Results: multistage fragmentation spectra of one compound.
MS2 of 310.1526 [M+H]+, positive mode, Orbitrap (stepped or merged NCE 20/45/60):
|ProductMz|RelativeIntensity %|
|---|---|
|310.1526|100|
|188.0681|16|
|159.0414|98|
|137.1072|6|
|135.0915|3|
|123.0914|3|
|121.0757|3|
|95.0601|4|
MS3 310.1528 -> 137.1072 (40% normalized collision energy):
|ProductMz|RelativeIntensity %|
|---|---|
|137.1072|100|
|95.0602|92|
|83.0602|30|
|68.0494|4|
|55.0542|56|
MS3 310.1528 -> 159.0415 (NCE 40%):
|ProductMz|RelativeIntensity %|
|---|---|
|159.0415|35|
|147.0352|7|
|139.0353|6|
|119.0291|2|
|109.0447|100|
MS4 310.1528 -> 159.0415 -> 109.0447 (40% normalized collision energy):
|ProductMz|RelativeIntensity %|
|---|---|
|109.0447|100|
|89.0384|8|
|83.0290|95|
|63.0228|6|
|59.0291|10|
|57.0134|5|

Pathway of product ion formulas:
C16H19F3N3+ -(C8H6F3N)-> C8H13N2+
C16H19F3N3+ -(C8H13N3)-> C8H6F3+ -(CF2)-> C7H6F+
Question: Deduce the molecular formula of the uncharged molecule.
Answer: C16H18F3N3
Question: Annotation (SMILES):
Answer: Cc1cnn(CC2CN(Cc3ccc(C(F)(F)F)cc3)C2)c1
Question: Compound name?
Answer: 4-methyl-1-[(1-{[4-(trifluoromethyl)phenyl]methyl}azetidin-3-yl)methyl]-1H-pyrazole
